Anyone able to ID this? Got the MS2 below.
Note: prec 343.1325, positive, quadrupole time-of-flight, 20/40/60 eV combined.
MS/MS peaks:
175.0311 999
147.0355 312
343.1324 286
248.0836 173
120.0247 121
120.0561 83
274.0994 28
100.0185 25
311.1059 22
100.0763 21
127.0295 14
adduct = [M+H]+
neutral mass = 342.1241
fragments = 248.0836 C12H11FN3O2+; 175.0311 C9H4FN2O+; 147.0355 C8H4FN2+
formula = C16H15FN6O2
smiles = COC1CC(c2ncn[nH]2)N(C(=O)c2cc3nccnc3cc2F)C1
